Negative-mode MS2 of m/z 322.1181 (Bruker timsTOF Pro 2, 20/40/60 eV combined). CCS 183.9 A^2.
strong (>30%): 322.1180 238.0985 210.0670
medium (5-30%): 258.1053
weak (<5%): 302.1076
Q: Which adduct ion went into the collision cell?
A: [M-H]-
Q: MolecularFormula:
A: C16H16F3N3O
Q: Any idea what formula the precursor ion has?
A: C16H15F3N3O-
Q: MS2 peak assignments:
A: 258.1053 C14H13FN3O-, 238.0985 C14H12N3O-, 210.0670 C12H8N3O-
Q: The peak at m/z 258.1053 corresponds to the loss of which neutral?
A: C2H2F2
Q: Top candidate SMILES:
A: C1CCc2nc(-c3cccc(NC(=O)CC(F)(F)F)c3)cn2C1
